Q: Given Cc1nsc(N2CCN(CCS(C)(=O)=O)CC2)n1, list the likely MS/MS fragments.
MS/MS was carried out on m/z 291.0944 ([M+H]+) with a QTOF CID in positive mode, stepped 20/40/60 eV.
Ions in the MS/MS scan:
74.0060 (3) C2H4NS+
80.0492 (3) C5H6N+
82.0652 (7) C5H8N+
97.0762 (4) C5H9N2+
100.0217 (3) C4H6NS+
101.0171 (7) C3H5N2S+
116.0278 (6) C3H6N3S+
127.0328 (7) C5H7N2S+
142.0436 (21) C5H8N3S+
150.0585 (6) C5H12NO2S+
168.0594 (7) C7H10N3S+
185.0855 (4) C7H13N4S+
197.0860 (14) C8H13N4S+
211.1022 (3) C9H15N4S+
233.0414 (4)
291.0949 (100) C10H19N4O2S2+
